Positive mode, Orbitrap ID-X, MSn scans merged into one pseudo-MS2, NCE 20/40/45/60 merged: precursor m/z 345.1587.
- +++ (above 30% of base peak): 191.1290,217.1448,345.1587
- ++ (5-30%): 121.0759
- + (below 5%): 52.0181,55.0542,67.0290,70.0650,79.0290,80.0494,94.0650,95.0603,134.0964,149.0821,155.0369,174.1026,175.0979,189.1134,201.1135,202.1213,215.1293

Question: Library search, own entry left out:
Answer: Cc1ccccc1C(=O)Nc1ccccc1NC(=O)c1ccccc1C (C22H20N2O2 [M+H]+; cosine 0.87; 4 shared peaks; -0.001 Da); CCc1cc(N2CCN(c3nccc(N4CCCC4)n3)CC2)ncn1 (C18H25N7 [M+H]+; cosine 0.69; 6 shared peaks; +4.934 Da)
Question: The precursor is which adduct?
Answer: [M+H]+
Question: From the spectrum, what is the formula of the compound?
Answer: C17H21ClN6
Question: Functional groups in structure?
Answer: pyridine, piperazine, pyrrolidine, pyrimidine, aryl chloride
Question: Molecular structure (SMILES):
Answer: Clc1cnccc1N1CCN(c2cc(N3CCCC3)ncn2)CC1
Question: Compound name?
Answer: 4-[4-(3-CHLOROPYRIDIN-4-YL)PIPERAZIN-1-YL]-6-(PYRROLIDIN-1-YL)PYRIMIDINE
